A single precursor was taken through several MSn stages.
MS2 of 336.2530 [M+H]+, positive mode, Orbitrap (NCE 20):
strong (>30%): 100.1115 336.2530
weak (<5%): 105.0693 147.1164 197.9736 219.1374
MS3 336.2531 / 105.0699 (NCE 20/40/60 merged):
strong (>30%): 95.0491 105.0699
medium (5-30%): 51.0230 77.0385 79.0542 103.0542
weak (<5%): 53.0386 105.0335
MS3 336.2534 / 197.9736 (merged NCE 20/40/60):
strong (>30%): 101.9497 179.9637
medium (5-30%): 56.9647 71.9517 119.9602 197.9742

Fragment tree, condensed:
C20H34NO3+, minus C12H25NO3 gives C8H9+
Formula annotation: C20H33NO3
Compound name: Oxeladin
Give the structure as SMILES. CCN(CC)CCOCCOC(=O)C(CC)(CC)c1ccccc1
